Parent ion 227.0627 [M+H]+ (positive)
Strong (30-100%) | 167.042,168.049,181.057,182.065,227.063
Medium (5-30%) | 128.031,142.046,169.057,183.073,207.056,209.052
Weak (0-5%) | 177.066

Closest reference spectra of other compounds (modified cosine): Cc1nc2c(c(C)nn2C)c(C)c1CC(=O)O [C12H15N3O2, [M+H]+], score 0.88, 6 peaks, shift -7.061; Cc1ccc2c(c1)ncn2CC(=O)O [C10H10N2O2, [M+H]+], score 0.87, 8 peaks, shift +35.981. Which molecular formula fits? C10H8F2N2O2. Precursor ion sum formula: C10H9F2N2O2+. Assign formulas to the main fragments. 181.057 C9H7F2N2+; 168.049 C8H6F2N2+; 167.042 C8H5F2N2+. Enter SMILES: Cc1nc2cc(F)c(F)cc2n1CC(=O)O. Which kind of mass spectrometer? Orbitrap ID-X. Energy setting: 45% (normalized).
